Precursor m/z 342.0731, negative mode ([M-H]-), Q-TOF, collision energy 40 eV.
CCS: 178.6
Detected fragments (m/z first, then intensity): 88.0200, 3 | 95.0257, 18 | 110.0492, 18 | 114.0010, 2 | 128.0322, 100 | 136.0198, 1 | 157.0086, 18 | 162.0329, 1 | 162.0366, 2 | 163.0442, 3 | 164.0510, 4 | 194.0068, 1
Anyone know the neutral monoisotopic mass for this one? 343.0802
Which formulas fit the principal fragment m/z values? 128.0322 C6H4F2N-
Formula: C14H15F2N3O3S
Sum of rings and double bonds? 8
Which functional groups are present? amide, benzene ring, aryl fluoride
Best-matching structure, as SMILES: CCc1noc(CS(=O)C(C)C(=O)Nc2c(F)cccc2F)n1
